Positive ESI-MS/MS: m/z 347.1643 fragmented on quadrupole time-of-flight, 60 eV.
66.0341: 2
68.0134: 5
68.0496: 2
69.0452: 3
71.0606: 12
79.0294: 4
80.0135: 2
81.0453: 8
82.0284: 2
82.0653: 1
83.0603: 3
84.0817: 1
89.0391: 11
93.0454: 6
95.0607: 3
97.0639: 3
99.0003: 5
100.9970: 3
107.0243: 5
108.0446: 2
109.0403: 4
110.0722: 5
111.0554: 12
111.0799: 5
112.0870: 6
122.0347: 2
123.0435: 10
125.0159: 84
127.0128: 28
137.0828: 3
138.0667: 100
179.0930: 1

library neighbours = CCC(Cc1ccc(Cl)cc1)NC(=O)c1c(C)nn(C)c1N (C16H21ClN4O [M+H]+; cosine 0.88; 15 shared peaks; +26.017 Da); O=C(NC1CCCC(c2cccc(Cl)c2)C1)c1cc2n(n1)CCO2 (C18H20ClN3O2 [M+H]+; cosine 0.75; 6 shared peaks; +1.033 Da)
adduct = [M+H]+
neutral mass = 346.1560
candidate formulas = C18H23ClN4O (+2.8 ppm), C11H25F2N4O4P (-3.2 ppm), C12H22N6O6 (-8.8 ppm); 64 CHNOPSFCl formulas within 10 ppm
formula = C18H23ClN4O
groups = amide; benzene ring; pyrazole; aryl chloride
smiles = c1ccc(CN(C(=O)c2c(C)nn(C)c2N)C2CCCC2)c(Cl)c1
